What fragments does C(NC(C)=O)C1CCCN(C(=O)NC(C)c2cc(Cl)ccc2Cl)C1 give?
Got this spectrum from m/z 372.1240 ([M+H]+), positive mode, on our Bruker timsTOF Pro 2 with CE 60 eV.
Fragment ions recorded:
strong (>30%): 98.097 141.103
medium (5-30%): 77.039 79.055 81.070 96.081 101.039 102.047 115.123 124.076 137.015 172.992
